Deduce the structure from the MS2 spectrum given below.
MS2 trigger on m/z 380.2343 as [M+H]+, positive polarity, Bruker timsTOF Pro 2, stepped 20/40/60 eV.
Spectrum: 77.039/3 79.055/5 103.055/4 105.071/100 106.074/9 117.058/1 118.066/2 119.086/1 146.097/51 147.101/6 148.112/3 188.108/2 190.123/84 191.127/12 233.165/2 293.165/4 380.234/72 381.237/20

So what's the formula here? C23H29N3O2. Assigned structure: c1cccc2c1N(C(=O)C(C)NCc1ccccc1CN1CCOCC1)CC2. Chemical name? 1-(2,3-dihydro-1H-indol-1-yl)-2-[({2-[(morpholin-4-yl)methyl]phenyl}methyl)amino]propan-1-one.
